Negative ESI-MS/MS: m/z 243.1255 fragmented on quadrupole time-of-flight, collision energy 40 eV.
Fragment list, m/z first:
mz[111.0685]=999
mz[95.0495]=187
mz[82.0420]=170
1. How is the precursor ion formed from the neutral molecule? [M-H]-
2. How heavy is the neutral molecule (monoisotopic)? 244.1324
3. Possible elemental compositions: C13H16N4O (+1.5 ppm), C12H21ClN2O (-6.0 ppm), C7H18F2N4O3 (-7.9 ppm); 9 CHNOPSFCl formulas within 10 ppm
4. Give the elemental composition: C13H16N4O
5. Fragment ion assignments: 111.0685 C4H7N4-; 82.0420 C3H4N3-
6. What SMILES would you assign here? Cc1cccc(CC(=O)NCc2n[nH]c(C)n2)c1
